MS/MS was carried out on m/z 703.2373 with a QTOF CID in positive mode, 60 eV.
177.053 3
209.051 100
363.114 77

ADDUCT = [2M+Na]+
FORMULA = C16H18F2N2O4
PRECURSOR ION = C32H36F4N4NaO8+
